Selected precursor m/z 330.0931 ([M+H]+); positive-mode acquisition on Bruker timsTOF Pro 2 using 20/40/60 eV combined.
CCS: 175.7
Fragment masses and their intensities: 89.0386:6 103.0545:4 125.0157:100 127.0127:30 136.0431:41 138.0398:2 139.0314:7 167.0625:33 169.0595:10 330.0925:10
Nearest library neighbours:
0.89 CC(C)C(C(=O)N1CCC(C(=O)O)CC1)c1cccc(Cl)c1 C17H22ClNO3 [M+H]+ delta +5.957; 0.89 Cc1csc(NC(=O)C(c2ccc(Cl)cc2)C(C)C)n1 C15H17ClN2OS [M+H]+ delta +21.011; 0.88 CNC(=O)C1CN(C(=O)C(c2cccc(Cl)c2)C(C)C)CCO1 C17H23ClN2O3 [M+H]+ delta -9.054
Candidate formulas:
C15H20ClNO3S (+1.8 ppm), C9H15N9OS2 (+5.2 ppm), C14H17FNO5P (+9.1 ppm); 70 CHNOPSFCl formulas within 10 ppm
So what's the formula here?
C15H20ClNO3S
For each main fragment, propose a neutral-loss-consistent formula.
167.0625 C10H12Cl+, 136.0431 C4H10NO2S+, 125.0157 C7H6Cl+, 89.0386 C7H5+
What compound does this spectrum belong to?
2-(3-chlorophenyl)-1-(3-methanesulfonylazetidin-1-yl)-3-methylbutan-1-one
Putative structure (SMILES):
C1C(S(C)(=O)=O)CN1C(=O)C(c1cccc(Cl)c1)C(C)C
